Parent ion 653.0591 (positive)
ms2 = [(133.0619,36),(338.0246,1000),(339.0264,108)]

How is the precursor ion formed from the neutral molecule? [2M+Na]+
Proposed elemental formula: C11H13N3O4S2
Calculated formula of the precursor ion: C22H26N6NaO8S4+
Please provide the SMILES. Cc1cc(S(=O)(=O)N(C)c2ccn(C)n2)sc1C(=O)O
Name: 3-methyl-5-[methyl(1-methyl-1H-pyrazol-3-yl)sulfamoyl]thiophene-2-carboxylic acid
Instrument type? Bruker timsTOF Pro 2
Energy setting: 40 eV
Collision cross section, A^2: 241.6
